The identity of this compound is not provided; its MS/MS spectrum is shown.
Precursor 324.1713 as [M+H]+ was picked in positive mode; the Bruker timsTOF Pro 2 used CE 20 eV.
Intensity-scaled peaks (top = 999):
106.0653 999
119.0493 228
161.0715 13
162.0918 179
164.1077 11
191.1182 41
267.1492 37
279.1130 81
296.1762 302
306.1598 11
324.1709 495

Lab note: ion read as [M+H]+, so M = 324.1713 - 1.0073 = 323.1640 Da.
Searched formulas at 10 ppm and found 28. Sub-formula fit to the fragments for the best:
C16H22FN3O3 -1.5 ppm, 77%
C10H23FN7O2P +1.7 ppm, 79%
C19H21N3O2 +2.0 ppm, 100%
C9H19F2N9O2 +3.2 ppm, 87%
C12H18FN9O +6.8 ppm, 80%
Final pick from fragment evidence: C19H21N3O2, at +2.0 ppm, RDBE 11.
Reading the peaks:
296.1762 C18H22N3O+, loss of carbon monoxide (CO)
279.1130 C17H15N2O2+, loss of dimethylamine or ethylamine (C2H7N)
162.0918 C10H12NO+, loss of C9H10N2O
119.0493 C8H7O+, loss of C11H15N3O
106.0653 C7H8N+, loss of C12H14N2O2
Substructures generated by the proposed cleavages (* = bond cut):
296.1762 *CN(Cc1cccc(C(=O)N(C)C)c1)Cc1ccccc1N*
279.1130 *C(=O)c1cccc(CN2CC(=O)Nc3ccccc3C2)c1
162.0918 *Cc1cccc(C(=O)N(C)C)c1
119.0493 *Cc1cccc(C(*)=O)c1
Candidate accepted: CN(C)C(=O)c1cccc(CN2CC(=O)Nc3ccccc3C2)c1, C19H21N3O2.
